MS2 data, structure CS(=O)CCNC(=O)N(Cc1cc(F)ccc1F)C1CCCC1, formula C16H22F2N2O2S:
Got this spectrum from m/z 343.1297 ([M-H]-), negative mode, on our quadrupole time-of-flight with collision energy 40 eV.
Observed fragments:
Big peaks (>30%)	93.0149 [C6H2F-]; 110.0617; 113.0207 [C6H3F2-]; 163.0317 [C8H4FN2O-]; 233.1104
Mid-size peaks (5-30%)	205.1135 [C12H14FN2-]
Small peaks (<5%)	77.0078 [C2H5OS-]; 80.0509 [C5H6N-]; 95.0304 [C6H4F-]; 122.0449; 124.0559 [C7H7FN-]; 149.0266; 164.0421; 231.0925; 254.0538 [C11H11FN2O2S-]
